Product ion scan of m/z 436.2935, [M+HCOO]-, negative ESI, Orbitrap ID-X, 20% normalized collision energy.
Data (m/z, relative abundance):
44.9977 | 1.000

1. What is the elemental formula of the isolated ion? C22H38N5O4-
2. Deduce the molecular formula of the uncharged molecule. C21H37N5O2
3. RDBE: 6
4. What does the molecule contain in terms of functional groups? tertiary amine, urea, morpholine, pyrazole
5. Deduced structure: CCC1(CC)CCC(NC(=O)NCC2OCCN(C)C2c2cnn(C)c2)CC1
